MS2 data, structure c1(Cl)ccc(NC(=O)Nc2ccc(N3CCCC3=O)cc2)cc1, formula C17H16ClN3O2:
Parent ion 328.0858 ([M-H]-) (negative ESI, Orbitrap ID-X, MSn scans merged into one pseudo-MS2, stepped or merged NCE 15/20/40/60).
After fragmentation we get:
[41.9983,22] [92.0505,3] [106.0536,4] [126.0113,100] [173.0719,20] [175.0874,92] [201.0666,11] [328.0846,8]
